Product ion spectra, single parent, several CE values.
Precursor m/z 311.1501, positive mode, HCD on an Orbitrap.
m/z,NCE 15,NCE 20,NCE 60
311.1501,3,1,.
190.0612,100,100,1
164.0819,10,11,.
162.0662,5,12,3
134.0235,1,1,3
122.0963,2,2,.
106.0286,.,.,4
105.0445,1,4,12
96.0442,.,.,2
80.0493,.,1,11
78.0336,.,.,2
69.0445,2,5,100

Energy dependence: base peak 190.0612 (C9H8N3O2+) at low CE -> 69.0445 (C3H5N2+) at high CE.
{"adduct": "[M+H]+", "formula": "C17H18N4O2", "smiles": "Cc1cc(C)cc(NC(=O)c2cccn2Cc2noc(C)n2)c1"}
